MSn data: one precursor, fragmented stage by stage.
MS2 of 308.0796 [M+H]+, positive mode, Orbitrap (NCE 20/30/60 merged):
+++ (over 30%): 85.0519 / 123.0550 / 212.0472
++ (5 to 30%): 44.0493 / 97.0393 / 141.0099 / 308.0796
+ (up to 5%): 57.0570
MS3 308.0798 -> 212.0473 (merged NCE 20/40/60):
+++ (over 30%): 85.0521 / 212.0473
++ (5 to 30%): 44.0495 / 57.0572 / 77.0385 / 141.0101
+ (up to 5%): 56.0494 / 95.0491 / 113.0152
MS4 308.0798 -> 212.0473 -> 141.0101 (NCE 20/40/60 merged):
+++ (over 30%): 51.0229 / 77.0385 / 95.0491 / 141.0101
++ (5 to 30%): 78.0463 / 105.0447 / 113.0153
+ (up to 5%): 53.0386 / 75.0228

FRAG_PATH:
C14H15ClN3O3+ -(C4H4N2O)-> C10H11ClNO2+ -(C3H5NO)-> C7H6ClO+
Molecular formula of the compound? C14H14ClN3O3. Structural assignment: O=C(COc1ccc(Cl)cc1)NCCn1ncccc1=O.
